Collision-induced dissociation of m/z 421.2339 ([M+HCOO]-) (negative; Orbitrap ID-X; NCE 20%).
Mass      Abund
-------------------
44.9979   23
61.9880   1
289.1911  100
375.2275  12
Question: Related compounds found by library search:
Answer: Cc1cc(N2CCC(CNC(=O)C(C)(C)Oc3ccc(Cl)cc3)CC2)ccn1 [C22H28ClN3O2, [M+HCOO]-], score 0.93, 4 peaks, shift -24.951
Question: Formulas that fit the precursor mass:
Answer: C21H32N2O4 (-1.4 ppm), C15H33N6O3P (+1.4 ppm), C16H32F4N2O3 (+2.1 ppm), C21H35ClF2O (+3.3 ppm), C22H28N6 (-4.9 ppm); 16 CHNOPSFCl formulas within 5 ppm
Question: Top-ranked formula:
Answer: C21H32N2O4
Question: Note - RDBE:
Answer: 7
Question: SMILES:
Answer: COC(=O)CCNC(=O)C(CC(C)C)NC(=O)c1ccc(C(C)(C)C)cc1
